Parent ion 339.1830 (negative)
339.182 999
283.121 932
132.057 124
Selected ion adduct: [M-H]-. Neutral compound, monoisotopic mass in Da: 340.1899. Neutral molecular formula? C19H24N4O2. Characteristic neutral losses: C4H8 (butene) to 283.121. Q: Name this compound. N-(1-tert-butyl-1H-1,3-benzodiazol-2-yl)-3-(3,5-dimethyl-1,2-oxazol-4-yl)propanamide. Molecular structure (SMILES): o1nc(C)c(CCC(=O)Nc2nc3ccccc3n2C(C)(C)C)c1C. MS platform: Bruker timsTOF Pro 2. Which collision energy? 20 eV. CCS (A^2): 185.4.
